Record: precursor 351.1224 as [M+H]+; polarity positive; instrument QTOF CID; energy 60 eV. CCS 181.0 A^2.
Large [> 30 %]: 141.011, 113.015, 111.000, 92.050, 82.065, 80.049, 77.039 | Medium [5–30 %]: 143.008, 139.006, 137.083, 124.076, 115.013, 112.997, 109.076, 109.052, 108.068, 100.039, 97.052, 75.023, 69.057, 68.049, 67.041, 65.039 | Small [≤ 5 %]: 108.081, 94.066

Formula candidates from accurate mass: C11H22ClF3N4OS (-1.1 ppm), C16H19ClN4O3 (+1.6 ppm), C14H21ClF2N4S (+2.2 ppm), C14H24ClN2O4P (-3.1 ppm); 103 CHNOPSFCl formulas within 10 ppm. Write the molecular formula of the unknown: C16H19ClN4O3. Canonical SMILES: COC1CN(C(=O)CCOc2ccccc2Cl)CC1c1c[nH]nn1.
